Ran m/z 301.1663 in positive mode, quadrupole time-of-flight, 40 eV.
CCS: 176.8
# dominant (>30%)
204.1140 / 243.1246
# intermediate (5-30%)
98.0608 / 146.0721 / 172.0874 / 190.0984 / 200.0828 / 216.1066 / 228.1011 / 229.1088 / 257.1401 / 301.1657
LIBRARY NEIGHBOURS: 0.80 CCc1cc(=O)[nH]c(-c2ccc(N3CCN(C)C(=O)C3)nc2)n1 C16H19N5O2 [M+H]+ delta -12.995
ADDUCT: [M+H]+
CANDIDATE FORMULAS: C16H20N4O2 (+1.3 ppm), C9H17FN10O (+6.5 ppm), C14H19F3N4 (+9.5 ppm); 26 CHNOPSFCl formulas within 10 ppm
FORMULA: C16H20N4O2
SMILES: CCc1cc(=O)[nH]c(-c2ccc(N3CCOCC3C)nc2)n1
